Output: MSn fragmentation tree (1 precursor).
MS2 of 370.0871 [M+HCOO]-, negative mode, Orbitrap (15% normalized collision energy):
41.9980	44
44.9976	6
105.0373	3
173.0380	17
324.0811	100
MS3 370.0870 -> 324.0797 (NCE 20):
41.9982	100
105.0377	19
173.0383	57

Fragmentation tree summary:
C15H17FN3O5S- -(CHFN)-> C14H16N2O5S-
Question: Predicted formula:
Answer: C14H16FN3O3S
Question: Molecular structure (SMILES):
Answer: CCOCCSc1nnc(CNC(=O)c2ccc(F)cc2)o1
